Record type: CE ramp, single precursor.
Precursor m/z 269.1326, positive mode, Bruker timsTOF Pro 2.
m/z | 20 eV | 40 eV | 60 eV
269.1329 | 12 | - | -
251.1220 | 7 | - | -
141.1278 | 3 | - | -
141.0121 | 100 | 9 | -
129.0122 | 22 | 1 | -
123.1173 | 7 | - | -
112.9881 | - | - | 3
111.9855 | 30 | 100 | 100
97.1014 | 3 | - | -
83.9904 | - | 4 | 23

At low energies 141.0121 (C5H5N2OS+) dominates the spectrum; 111.9855 (C4H2NOS+) does so at high energies.
ADDUCT	[M+H]+
FRAGMENTS	141.0121 C5H5N2OS+; 129.0122 C4H5N2OS+; 111.9855 C4H2NOS+; 83.9904 C3H2NS+
FORMULA	C13H20N2O2S
NAME	N-{[(2S,3R)-2-tert-butyloxolan-3-yl]methyl}-1,3-thiazole-4-carboxamide
SMILES	CC(C)(C)C1OCCC1CNC(=O)c1cscn1
